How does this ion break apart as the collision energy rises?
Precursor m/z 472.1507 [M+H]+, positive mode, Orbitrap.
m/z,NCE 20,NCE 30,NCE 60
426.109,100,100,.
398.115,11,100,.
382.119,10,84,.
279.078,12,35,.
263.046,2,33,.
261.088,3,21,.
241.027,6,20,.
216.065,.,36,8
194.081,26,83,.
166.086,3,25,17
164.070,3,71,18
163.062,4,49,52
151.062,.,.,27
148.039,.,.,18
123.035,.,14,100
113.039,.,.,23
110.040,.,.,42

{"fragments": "426.109 C21H17FN3O6+; 398.115 C20H17FN3O5+; 382.119 C20H17FN3O4+; 279.078 C13H12FN2O4+; 263.046 C15H7N2O3+; 194.081 C10H12NO3+; 166.086 C9H12NO2+; 164.070 C9H10NO2+", "formula": "C23H22FN3O7", "smiles": "CCOC(=O)c1nn(-c2ccc(F)cc2)c(=O)cc1OCC(=O)Nc1ccc(OC)cc1OC"}
